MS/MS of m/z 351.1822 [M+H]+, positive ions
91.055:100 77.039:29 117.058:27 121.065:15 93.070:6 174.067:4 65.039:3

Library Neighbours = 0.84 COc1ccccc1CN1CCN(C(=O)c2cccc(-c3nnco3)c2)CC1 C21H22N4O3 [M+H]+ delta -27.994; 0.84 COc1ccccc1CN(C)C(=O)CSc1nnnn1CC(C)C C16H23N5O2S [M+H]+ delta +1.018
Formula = C20H22N4O2
Fragments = 117.058 C8H7N+; 91.055 C7H7+; 77.039 C6H5+
Diagnostic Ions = 91.055 = benzyl/tropylium, 77.039 = phenyl
Smiles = COc1ccccc1CN(Cc1c(O)nnn1-c1ccccc1)C1CC1
Name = 5-({cyclopropyl[(2-methoxyphenyl)methyl]amino}methyl)-1-phenyl-1H-1,2,3-triazol-4-ol
Instrument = Bruker timsTOF Pro 2
Collision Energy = 60 eV
Ccs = 176.8
